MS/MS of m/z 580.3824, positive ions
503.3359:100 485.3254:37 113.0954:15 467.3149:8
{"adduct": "[M+NH4]+", "formula": "C32H50O8", "fragments": "503.3359 C30H47O6+; 485.3254 C30H45O5+; 467.3149 C30H43O4+; 113.0954 C7H13O+", "np_class": "Terpenoids / Triterpenoids / Cucurbitane triterpenoids", "groups": "ester; ketone; alcohol; steroid-type tetracycle", "name": "Cucurbitacin IIa", "smiles": "CC(=O)OC(C)(C)CCC(=O)C(C)(O)C1C(O)CC2(C)C3CC=C4C(CC(O)C(O)C4(C)C)C3(C)C(=O)CC12C", "main_family": "Cucurbitaceae", "instrument": "Orbitrap ID-X", "collision_energy": "15% (normalized)"}
